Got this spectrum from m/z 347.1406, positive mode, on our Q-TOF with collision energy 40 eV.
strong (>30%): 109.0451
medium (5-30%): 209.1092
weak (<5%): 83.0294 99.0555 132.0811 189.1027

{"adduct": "[M+H]+", "formula": "C18H19FN2O4", "diagnostic_ions": "109.0451 = fluorobenzyl", "groups": "urea; benzene ring; aryl fluoride", "name": "3-[2-(1,3-dioxaindan-5-yloxy)ethyl]-1-[(4-fluorophenyl)methyl]-1-methylurea", "smiles": "CN(Cc1ccc(F)cc1)C(=O)NCCOc1ccc2c(c1)OCO2"}
